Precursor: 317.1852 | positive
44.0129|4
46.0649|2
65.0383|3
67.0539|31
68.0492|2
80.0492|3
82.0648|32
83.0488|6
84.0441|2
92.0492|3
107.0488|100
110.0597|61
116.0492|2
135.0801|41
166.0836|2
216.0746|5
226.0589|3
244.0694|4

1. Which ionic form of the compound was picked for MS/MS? [M+H]+
2. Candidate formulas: C14H28F3O2P (+0.1 ppm), C16H26F2N2S (-1.7 ppm), C18H24N2O3 (-2.4 ppm), C11H21FN8O2 (+2.4 ppm), C18H27ClF2 (+3.1 ppm); 13 CHNOPSFCl formulas within 5 ppm
3. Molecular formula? C18H24N2O3
4. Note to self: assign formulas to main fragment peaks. 135.0801 C9H11O+, 110.0597 C6H8NO+, 107.0488 C7H7O+
5. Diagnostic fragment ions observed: 107.0488 = hydroxybenzyl
6. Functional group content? amide, tertiary amine, benzene ring, furan
7. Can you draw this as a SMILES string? CCOc1ccc(CC(=O)NCC(c2ccco2)N(C)C)cc1
8. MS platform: Orbitrap ID-X
9. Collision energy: NCE 60
